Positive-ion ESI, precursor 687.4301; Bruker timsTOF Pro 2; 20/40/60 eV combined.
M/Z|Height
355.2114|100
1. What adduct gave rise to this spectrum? [2M+Na]+
2. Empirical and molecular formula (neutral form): C18H28N4O2
3. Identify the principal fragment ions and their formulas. 355.2114 C18H28N4NaO2+
4. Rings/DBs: 7
